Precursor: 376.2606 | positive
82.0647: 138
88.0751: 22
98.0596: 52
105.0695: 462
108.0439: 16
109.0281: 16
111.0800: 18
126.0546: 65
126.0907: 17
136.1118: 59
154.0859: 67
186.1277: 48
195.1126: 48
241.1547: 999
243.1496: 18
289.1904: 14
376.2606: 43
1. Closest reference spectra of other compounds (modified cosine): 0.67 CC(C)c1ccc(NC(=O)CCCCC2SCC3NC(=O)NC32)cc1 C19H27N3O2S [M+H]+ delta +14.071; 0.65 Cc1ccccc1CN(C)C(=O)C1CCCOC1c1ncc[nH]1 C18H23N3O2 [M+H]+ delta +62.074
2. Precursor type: [M+H]+
3. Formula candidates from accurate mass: C19H38NO4P (-1.4 ppm), C21H33N3O3 (+3.0 ppm), C19H30FN7 (-3.6 ppm), C11H31F2N9O3 (+4.1 ppm); 9 CHNOPSFCl formulas within 5 ppm
4. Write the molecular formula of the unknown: C21H33N3O3
5. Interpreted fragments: 241.1547 C12H21N2O3+; 195.1126 C10H15N2O2+; 154.0859 C8H12NO2+; 136.1118 C9H14N+; 105.0695 C8H9+; 98.0596 C5H8NO+; 82.0647 C5H8N+
6. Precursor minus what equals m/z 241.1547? C9H13N
7. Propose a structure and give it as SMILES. C1C(OCC)CC1(CNC(=O)N(C)Cc1cccc(C)c1)N1CCOCC1
8. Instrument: Orbitrap ID-X
9. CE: 30% (normalized)
